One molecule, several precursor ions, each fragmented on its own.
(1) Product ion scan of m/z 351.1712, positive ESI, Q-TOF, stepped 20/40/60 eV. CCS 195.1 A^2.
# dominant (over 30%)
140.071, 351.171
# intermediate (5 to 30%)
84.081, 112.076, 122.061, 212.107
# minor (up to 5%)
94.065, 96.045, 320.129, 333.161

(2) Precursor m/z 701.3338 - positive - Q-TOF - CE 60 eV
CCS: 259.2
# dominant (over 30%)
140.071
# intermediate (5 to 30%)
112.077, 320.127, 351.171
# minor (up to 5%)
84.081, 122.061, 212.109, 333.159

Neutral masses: 350.1639 from 351.1712 as [M+H]+; 350.1633 from 701.3338 as [2M+H]+.
formula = C21H22N2O3
fragments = from the [M+H]+ precursor, 212.107 C14H14NO+; 140.071 C7H10NO2+; 122.061 C7H8NO+; 112.076 C6H10NO+; 84.081 C5H10N+
smiles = c1ccc(NC(=O)C2CCN(C)C(=O)C2)cc1-c1ccc2c(c1)CCO2
